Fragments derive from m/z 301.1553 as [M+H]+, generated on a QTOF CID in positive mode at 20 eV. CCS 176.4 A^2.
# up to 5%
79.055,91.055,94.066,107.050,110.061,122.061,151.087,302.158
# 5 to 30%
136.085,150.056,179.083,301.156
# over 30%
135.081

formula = C17H20N2O3
smiles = CCOc1cccc(CNC(=O)C2(c3cc(C)no3)CC2)c1
name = N-[(3-ethoxyphenyl)methyl]-1-(3-methyl-1,2-oxazol-5-yl)cyclopropane-1-carboxamide
